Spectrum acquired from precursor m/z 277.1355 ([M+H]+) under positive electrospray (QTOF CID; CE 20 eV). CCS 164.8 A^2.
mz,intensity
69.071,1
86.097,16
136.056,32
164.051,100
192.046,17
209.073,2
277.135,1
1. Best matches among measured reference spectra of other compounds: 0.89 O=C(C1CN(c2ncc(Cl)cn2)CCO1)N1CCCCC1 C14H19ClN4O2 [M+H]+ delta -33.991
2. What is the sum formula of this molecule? C15H17FN2O2
3. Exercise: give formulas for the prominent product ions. 192.046 C10H7FNO2+, 164.051 C9H7FNO+, 136.056 C8H7FN+, 86.097 C5H12N+
4. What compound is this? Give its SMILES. CC1(C)CC1NC(=O)CN1C(=O)Cc2cc(F)ccc21
5. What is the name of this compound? N-[(1S)-2,2-dimethylcyclopropyl]-2-(5-fluoro-2-oxo-2,3-dihydro-1H-indol-1-yl)acetamide
